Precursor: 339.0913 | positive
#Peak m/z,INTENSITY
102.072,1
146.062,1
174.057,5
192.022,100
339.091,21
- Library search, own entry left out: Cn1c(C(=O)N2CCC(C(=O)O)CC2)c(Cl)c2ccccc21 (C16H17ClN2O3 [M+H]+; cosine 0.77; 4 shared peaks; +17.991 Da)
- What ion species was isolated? [M+H]+
- Formula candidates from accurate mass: C7H18ClF2N6O3P (+1.7 ppm), C16H16ClFN2O3 (+2.0 ppm), C9H18N6O4S2 (+2.7 ppm); 105 CHNOPSFCl formulas within 10 ppm
- What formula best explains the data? C16H16ClFN2O3
- Resolved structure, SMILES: Cn1c(C(=O)N2CCC(CF)(C(=O)O)C2)c(Cl)c2ccccc21
- Best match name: 1-(3-chloro-1-methyl-1H-indole-2-carbonyl)-3-(fluoromethyl)pyrrolidine-3-carboxylic acid
- Which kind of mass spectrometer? Bruker timsTOF Pro 2
- Collision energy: 20 eV
- Collision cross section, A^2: 173.2
